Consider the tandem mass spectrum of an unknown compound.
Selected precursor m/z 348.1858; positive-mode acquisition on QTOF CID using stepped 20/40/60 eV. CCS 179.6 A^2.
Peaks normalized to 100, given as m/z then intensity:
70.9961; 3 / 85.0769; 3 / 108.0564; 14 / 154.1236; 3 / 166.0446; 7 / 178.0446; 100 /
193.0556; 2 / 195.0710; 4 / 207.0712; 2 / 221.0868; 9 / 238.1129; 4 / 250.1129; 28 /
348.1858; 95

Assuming [M+H]+, subtracting the adduct gives 348.1858 - 1.0073 = 347.1785 Da for the neutral.
36 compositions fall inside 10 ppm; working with C17H25N5OS (+1.6 ppm; RDBE 8).
Which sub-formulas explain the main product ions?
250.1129 C11H16N5S+, loss of C6H10O
221.0868 C10H13N4S+, loss of C7H13NO
195.0710 C8H11N4S+, loss of C9H15NO
178.0446 C8H8N3S+, loss of C9H18N2O
166.0446 C7H8N3S+, loss of C10H18N2O
Which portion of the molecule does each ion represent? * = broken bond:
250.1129 *CNCCN(*)Cc1csc(-c2ccn(C)n2)n1
221.0868 *CCN(*)Cc1csc(-c2ccn(C)n2)n1
195.0710 *N(*)Cc1csc(-c2ccn(C)n2)n1
178.0446 *Cc1csc(-c2ccn(C)n2)n1
Match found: C17H25N5OS / Cn1ccc(-c2nc(CN3CCNCCC34CCOCC4)cs2)n1
